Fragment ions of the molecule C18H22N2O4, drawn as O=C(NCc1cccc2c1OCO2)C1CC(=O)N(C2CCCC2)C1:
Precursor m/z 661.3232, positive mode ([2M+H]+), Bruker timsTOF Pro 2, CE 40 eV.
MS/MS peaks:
**large** 331.1654 [C18H23N2O4+], 135.0448 [C8H7O2+]
**medium** 263.1028 [C13H15N2O4+], 234.0767 [C12H12NO4+], 98.0964 [C6H12N+]
CCS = 250.7
